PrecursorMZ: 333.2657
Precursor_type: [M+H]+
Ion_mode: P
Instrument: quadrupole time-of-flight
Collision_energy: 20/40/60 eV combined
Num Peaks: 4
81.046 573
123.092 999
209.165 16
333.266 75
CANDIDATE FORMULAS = C16H33FN4O2 (-1.0 ppm), C19H32N4O (+2.4 ppm), C17H37N2O2P (-2.5 ppm), C19H40S2 (+3.9 ppm), C12H29FN10 (+7.1 ppm); 8 CHNOPSFCl formulas within 10 ppm
FORMULA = C19H32N4O
SMILES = CC(C)n1cc(CN2CCCN(C(=O)C3CCCCC3)CC2)cn1
NAME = 1-cyclohexanecarbonyl-4-{[1-(propan-2-yl)-1H-pyrazol-4-yl]methyl}-1,4-diazepane
